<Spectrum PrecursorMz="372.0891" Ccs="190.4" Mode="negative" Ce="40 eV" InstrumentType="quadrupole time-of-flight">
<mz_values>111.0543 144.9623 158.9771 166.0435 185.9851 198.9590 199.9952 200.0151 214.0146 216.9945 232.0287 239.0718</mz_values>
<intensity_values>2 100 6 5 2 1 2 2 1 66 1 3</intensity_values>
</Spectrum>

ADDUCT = [M-H]-
FORMULA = C16H21Cl2N3O3
FRAGMENTS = 216.9945 C8H7Cl2N2O-, 166.0435 C9H9ClN-, 158.9771 C7H5Cl2-, 144.9623 C6H3Cl2-
SMILES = CN1CC(NC(=O)N(CCCO)Cc2ccc(Cl)c(Cl)c2)CC1=O
